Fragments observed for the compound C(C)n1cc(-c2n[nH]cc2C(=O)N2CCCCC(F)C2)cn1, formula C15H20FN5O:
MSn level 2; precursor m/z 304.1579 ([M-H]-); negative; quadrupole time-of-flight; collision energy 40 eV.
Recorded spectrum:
284.1531 ... 100 [C15H18N5O-] | 159.0315 ... 99 [C7H3N4O-] | 160.0755 ... 38 | 187.0624 ... 28 [C9H7N4O-] | 188.0695 ... 24 [C9H8N4O-] | 132.0696 ... 21
161.0830 ... 20 [C8H9N4-] | 229.1097 ... 18 [C12H13N4O-] | 256.1214 ... 18 [C13H14N5O-] | 158.0230 ... 8 [C7H2N4O-]
Ion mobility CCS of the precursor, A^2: 174.9
